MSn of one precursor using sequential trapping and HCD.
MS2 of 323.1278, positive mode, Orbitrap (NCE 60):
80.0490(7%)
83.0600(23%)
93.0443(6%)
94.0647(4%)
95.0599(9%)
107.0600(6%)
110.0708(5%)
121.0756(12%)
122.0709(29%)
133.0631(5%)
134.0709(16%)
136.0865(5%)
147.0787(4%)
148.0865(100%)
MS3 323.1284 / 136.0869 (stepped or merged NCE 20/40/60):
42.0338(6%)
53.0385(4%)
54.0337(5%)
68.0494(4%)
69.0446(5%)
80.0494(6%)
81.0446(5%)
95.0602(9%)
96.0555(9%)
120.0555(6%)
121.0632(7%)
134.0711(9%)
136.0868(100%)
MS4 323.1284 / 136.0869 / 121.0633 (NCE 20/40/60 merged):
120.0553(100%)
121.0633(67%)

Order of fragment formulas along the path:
C13H19N6O2S+, minus C6H9N3O2S gives C7H10N3+, minus CH3 gives C6H7N3+
1. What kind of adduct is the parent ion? [M+H]+
2. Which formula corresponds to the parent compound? C13H18N6O2S
3. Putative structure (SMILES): Cc1ccc(N2CC(N(C)S(=O)(=O)c3nccn3C)C2)nn1
